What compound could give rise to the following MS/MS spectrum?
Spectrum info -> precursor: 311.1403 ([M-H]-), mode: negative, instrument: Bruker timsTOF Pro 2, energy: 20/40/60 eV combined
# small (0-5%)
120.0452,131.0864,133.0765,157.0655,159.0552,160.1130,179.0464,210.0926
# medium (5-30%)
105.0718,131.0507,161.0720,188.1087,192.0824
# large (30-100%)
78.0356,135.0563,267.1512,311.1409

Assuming [M-H]-, subtracting the adduct gives 311.1403 + 1.0073 = 312.1476 Da for the neutral.
We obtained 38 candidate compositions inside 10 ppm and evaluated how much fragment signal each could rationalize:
C18H20N2O3 +0.6 ppm, 100%
C8H18F2N8O3 +1.9 ppm, 83%
C15H21FN2O4 -3.1 ppm, 94%
C12H21N6O2P +3.9 ppm, 100%
C11H17FN8O2 +5.5 ppm, 100%
Tie-break: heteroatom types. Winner C18H20N2O3 (+0.6 ppm, RDBE 10); runner-up C12H21N6O2P needs more element kinds.
Annotated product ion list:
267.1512 C17H19N2O-, loss of carbon dioxide (CO2)
188.1087 C12H14NO-, loss of C6H5NO2
161.0720 C9H9N2O-, loss of C9H10O2
135.0563 C7H7N2O-, loss of C11H12O2
131.0864 C10H11-, loss of C8H8N2O3
105.0718 C8H9-, loss of C10H10N2O3
78.0356 C5H4N-, loss of C13H15NO3
These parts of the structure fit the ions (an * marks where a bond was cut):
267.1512 *c1cc(C(=O)N(C)C(C)Cc2ccccc2C)ccn1
188.1087 *C(=O)N(C)C(C)Cc1ccccc1C
161.0720 *c1cc(C(=O)N(C)C(*)C)ccn1
135.0563 *c1cc(C(=O)N(*)C)ccn1
What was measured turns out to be Cc1ccccc1CC(C)N(C)C(=O)c1ccnc(C(=O)O)c1, i.e. C18H20N2O3.
